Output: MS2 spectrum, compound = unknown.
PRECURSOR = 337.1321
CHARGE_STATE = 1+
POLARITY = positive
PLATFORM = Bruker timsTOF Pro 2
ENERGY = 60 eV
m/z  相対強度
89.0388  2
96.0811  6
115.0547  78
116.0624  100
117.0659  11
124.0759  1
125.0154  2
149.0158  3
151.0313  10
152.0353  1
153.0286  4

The [M+H]+ assignment implies a neutral mass of 337.1321 - 1.0073 = 336.1248 Da.
Candidates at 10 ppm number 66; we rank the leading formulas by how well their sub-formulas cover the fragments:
C17H21ClN2O3 +2.2 ppm, 100%
C15H20N4O3S -2.3 ppm, 100%
C16H21N2O4P +2.8 ppm, 100%
C13H14F2N8O -3.1 ppm, 100%
Fragment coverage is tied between C17H21ClN2O3 and C15H20N4O3S; the assignment is C17H21ClN2O3 (+2.2 ppm, RDBE 8).
Annotated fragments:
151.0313 C9H8Cl+, loss of C8H14N2O3
116.0624 C9H8+, loss of C8H14ClN2O3
115.0547 C9H7+, loss of C8H15ClN2O3
96.0811 C6H10N+, loss of C11H12ClNO3
Likely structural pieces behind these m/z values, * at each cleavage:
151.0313 *C1(c2cccc(Cl)c2)CC1
116.0624 *c1cccc(C2(*)CC2)c1
115.0547 *c1cccc(C2(*)CC2)c1
Hence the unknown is C1N(C(=O)C2(c3cccc(Cl)c3)CC2)CCCC1(O)CC(N)=O, corresponding to C17H21ClN2O3.
